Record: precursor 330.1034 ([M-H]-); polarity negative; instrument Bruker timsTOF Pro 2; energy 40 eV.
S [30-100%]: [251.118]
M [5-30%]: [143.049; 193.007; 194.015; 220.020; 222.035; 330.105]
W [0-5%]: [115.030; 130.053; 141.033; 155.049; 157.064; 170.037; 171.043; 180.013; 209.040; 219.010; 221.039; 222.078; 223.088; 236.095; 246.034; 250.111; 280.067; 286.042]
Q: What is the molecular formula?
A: C15H17N5O2S
Q: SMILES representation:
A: CCn1nccc1CNc1ncnc2ccc(S(C)(=O)=O)cc12
Q: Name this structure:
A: N-[(1-ethyl-1H-pyrazol-5-yl)methyl]-6-methanesulfonylquinazolin-4-amine
